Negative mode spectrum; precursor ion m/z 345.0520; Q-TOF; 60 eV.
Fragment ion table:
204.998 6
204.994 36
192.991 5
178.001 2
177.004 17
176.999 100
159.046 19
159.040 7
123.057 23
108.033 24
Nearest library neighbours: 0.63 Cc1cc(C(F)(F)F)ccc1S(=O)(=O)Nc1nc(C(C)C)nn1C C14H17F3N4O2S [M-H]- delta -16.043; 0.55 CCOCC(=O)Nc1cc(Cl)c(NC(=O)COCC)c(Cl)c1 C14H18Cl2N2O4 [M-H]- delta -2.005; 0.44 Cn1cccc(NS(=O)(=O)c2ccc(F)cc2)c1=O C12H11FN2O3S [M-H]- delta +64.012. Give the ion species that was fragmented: [M-H]-. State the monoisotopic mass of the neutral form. 346.0599. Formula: C14H13F3N2O3S. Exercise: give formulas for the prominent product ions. 204.994 C8H4F3OS-; 123.057 C6H7N2O-; 108.033 C5H4N2O-. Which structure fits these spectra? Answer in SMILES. Cc1ccc(C(F)(F)F)cc1S(=O)(=O)Nc1cccn(C)c1=O.
